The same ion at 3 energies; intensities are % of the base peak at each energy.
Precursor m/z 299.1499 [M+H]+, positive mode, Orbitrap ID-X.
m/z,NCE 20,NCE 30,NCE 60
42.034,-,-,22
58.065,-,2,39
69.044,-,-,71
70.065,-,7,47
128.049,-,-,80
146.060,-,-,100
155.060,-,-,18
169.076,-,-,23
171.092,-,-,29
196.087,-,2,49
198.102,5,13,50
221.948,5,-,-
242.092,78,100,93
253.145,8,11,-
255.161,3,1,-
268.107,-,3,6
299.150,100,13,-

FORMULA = C16H18N4O2
SMILES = n1c(-c2ccccc2)cc(C(=O)O)nc1N1CCN(C)CC1
